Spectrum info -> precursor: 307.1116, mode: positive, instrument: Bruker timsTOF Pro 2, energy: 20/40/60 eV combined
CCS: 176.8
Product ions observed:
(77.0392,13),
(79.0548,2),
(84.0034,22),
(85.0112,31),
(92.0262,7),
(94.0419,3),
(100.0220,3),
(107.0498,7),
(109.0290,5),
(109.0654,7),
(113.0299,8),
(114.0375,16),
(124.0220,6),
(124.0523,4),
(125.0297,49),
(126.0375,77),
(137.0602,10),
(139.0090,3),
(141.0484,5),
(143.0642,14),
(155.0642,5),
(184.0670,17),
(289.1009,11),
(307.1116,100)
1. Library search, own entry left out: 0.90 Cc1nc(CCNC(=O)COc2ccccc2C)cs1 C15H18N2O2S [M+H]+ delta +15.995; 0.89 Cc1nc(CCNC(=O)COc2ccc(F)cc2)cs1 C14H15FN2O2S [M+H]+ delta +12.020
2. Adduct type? [M+H]+
3. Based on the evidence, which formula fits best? C15H18N2O3S
4. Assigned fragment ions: 289.1009 C15H17N2O2S+; 184.0670 C8H12N2OS+; 143.0642 C6H11N2S+; 137.0602 C8H9O2+; 126.0375 C6H8NS+; 125.0297 C6H7NS+; 114.0375 C5H8NS+; 77.0392 C6H5+
5. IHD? 8
6. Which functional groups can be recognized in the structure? amide, methoxy, benzene ring, thiazole
7. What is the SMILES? COc1ccc(OCC(=O)NCCc2csc(C)n2)cc1
